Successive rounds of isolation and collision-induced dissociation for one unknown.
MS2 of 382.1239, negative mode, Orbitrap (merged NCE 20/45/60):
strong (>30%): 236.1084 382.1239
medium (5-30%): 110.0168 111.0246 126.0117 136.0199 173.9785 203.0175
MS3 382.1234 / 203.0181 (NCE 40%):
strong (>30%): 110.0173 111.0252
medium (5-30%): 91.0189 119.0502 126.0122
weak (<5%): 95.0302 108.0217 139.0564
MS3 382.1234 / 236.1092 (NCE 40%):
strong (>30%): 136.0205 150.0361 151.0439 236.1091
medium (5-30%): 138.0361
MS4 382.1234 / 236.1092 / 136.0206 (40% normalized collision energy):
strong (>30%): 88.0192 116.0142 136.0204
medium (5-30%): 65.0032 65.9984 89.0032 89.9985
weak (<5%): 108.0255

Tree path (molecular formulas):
C17H21FN3O4S-, minus C9H13N3O gives C8H8FO3S-
Fragmented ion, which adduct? [M-H]-
Molecular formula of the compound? C17H22FN3O4S
Structure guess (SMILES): CCOc1ccc(S(=O)(=O)Nc2cnn(CC3CCOCC3)c2)cc1F
